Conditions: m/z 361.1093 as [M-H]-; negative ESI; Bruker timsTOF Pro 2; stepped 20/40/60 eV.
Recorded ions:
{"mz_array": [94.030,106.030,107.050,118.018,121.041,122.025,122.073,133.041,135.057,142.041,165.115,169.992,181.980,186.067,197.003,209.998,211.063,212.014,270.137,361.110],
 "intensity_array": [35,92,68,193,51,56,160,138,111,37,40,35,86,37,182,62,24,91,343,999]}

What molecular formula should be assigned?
C15H18N6O3S
Structure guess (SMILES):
Cc1noc2ncc(S(=O)(=O)N3CCN(C)C(c4ncc[nH]4)C3)cc12
Putative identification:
2-(1H-imidazol-2-yl)-1-methyl-4-({3-methyl-[1,2]oxazolo[5,4-b]pyridin-5-yl}sulfonyl)piperazine
